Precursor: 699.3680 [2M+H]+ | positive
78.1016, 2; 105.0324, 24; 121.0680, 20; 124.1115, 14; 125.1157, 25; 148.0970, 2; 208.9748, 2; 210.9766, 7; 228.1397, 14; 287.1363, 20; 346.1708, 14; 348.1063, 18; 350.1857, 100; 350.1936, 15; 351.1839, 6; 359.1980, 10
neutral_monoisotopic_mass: 349.1790
Deduce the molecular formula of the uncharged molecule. C21H23N3O2
Exercise: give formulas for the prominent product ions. 350.1857 C21H24N3O2+, 228.1397 C15H18NO+, 124.1115 C8H14N+, 105.0324 C7H5O+
Are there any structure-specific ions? 105.0324 = benzoyl
Q: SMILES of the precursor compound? O=C(NC12CCCC1N(C(=O)c1ccccc1)CCC2)c1cccnc1
Instrument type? Bruker timsTOF Pro 2
CE: 20/40/60 eV combined
Collision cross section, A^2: 244.6
